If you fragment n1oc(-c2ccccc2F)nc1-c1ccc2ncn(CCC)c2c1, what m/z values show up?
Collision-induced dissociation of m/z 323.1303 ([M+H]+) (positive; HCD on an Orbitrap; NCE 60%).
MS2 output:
{"moz": [105.045, 123.024, 144.056, 158.059, 160.051, 202.098, 281.084], "ab": [2, 69, 14, 6, 100, 6, 33], "assignment": ["", "", "", "C8H6N4+", "", "", "C15H10FN4O+"]}
